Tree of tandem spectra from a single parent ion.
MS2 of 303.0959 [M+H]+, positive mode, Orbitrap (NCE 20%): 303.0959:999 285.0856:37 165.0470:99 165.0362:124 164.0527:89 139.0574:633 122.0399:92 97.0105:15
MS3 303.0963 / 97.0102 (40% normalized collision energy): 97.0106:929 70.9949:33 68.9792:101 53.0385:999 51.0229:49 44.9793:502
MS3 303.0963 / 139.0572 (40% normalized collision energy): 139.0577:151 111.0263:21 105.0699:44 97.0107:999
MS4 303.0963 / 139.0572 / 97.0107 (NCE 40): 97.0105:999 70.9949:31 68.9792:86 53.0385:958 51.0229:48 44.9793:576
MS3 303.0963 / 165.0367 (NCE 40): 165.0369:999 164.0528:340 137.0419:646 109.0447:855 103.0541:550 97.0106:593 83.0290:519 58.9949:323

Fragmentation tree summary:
C16H16FN2OS+, minus C11H11FN2O gives C5H5S+
C16H16FN2OS+, minus C8H5FN2O gives C8H11S+, minus C3H6 gives C5H5S+
C16H16FN2OS+, minus C7H7FN2 gives C9H9OS+
formula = C16H15FN2OS
smiles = O=C(NN=Cc1cccc(F)c1)c1csc2c1CCCC2
